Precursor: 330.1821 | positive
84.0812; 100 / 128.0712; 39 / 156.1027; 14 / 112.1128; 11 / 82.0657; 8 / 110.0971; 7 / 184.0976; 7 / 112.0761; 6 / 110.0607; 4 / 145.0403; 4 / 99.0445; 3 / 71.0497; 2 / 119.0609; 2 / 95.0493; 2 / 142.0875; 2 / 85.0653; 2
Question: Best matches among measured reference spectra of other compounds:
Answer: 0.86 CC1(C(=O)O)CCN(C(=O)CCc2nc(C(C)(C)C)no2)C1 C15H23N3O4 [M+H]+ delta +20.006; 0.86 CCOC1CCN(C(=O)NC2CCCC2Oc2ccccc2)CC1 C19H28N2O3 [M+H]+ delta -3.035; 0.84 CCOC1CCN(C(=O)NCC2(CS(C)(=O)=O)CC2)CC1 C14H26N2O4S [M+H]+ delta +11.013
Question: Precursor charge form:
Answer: [M+H]+
Question: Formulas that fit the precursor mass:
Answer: C11H29ClN5O2P (+0.3 ppm), C10H25ClFN7O2 (+1.8 ppm), C18H23N3O3 (+2.7 ppm), C17H28ClNO3 (-2.9 ppm), C16H25F2N3S (+3.3 ppm); 35 CHNOPSFCl formulas within 10 ppm
Question: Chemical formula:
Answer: C18H23N3O3
Question: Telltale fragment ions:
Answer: 84.0812 = tetrahydropyridinium (piperidine type)
Question: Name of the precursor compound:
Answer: ethyl (3S)-1-[3-(1H-1,3-benzodiazol-1-yl)propanoyl]piperidine-3-carboxylate
Question: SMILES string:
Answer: CCOC(=O)C1CCCN(C(=O)CCn2cnc3ccccc32)C1
Question: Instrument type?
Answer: Bruker timsTOF Pro 2
Question: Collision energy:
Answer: 60 eV
Question: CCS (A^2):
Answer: 175.5
